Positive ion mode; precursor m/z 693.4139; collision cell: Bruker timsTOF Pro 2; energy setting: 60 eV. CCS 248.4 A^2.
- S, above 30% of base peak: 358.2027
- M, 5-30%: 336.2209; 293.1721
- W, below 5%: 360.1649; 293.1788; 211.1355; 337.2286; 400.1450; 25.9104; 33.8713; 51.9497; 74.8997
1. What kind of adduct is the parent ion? [2M+Na]+
2. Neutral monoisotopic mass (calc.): 335.2121
3. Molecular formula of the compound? C17H26FN5O
4. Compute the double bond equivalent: 7
5. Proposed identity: N-{[(2S,4S)-4-fluoro-1-(pyrimidin-4-yl)pyrrolidin-2-yl]methyl}-N,2-dimethylpiperidine-3-carboxamide
6. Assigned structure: C1(C(=O)N(C)CC2CC(F)CN2c2ccncn2)CCCNC1C
